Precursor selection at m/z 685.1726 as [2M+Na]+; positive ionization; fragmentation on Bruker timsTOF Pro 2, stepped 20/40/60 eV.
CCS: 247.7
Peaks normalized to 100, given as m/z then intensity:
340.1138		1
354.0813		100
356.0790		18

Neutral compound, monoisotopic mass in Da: 331.0912. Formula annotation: C14H21NO4S2. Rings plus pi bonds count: 5.
